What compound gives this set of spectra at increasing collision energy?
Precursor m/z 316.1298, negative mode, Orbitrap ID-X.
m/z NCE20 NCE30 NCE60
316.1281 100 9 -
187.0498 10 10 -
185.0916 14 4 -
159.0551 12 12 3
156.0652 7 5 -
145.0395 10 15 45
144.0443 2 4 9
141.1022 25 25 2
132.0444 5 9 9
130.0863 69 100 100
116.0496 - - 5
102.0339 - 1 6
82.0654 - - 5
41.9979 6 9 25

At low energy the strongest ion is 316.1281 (C16H18N3O4-), but at high energy 130.0863 (C6H12NO2-) outgrows it.
{"adduct": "[M-H]-", "fragments": "187.0498 C10H7N2O2-, 159.0551 C9H7N2O-, 145.0395 C8H5N2O-, 130.0863 C6H12NO2-, 41.9979 CNO-", "formula": "C16H19N3O4", "smiles": "CC(C)CC(NC(=O)Cn1ncc2ccccc2c1=O)C(=O)O"}
